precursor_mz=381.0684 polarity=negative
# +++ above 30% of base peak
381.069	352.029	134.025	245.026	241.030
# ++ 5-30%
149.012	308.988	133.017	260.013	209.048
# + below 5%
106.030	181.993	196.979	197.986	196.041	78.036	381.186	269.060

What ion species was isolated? [M-H]-
Elemental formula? C17H19ClN2O4S
Formula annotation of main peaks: 352.029 C15H13ClN2O4S-
What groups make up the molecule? amide; sulfonamide; benzene ring; aryl chloride
Predicted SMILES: CCOc1ccc(NC(=O)c2ccccc2Cl)cc1S(=O)(=O)N(C)C
Instrument: Bruker timsTOF Pro 2
Energy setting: 20/40/60 eV combined
CCS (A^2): 190.5
